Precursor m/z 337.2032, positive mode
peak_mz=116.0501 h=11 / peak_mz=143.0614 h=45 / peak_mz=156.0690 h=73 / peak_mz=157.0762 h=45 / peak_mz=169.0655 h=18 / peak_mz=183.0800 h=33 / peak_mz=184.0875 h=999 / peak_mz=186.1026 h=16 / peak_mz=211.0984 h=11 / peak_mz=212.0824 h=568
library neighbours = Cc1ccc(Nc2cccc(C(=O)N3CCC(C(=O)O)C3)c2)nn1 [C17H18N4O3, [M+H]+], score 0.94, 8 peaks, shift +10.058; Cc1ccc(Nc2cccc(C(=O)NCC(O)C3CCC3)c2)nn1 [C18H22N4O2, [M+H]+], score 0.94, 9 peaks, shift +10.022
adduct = [M+H]+
neutral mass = 336.1950
candidate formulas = C20H24N4O (+2.7 ppm), C10H25FN10S (-2.7 ppm), C20H32S2 (+4.1 ppm), C18H34Cl2O (-8.2 ppm); 25 CHNOPSFCl formulas within 10 ppm
formula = C20H24N4O
fragments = 212.0824 C12H10N3O+, 184.0875 C11H10N3+, 157.0762 C10H9N2+, 156.0690 C10H8N2+, 143.0614 C9H7N2+
smiles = Cc1ccc(Nc2cccc(C(=O)N3CCC3C3CCCC3)c2)nn1
instrument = Bruker timsTOF Pro 2
collision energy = 40 eV
ccs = 193.6
